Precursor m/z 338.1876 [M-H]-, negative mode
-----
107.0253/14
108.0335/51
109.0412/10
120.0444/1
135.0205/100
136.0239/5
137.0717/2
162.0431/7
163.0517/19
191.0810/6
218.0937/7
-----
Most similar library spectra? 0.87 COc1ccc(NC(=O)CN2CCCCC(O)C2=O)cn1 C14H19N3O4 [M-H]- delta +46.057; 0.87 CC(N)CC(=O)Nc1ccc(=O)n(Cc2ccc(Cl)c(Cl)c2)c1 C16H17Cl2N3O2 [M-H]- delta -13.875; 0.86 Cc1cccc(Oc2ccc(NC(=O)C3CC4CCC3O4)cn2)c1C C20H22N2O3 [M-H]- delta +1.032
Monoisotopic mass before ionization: 339.1947
Formulas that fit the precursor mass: C20H25N3O2 (+0.6 ppm), C14H27F2N3O4 (-6.2 ppm), C13H30FN5S2 (+6.5 ppm), C13H30N3O5P (+7.6 ppm), C12H26FN5O5 (+9.1 ppm); 28 CHNOPSFCl formulas within 10 ppm
Formula: C20H25N3O2
Number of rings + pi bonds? 10
Give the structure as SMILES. CCn1cc(NC(=O)C2CCCN(Cc3ccccc3)C2)ccc1=O
MS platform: Bruker timsTOF Pro 2
Which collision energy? 60 eV
CCS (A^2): 195.8
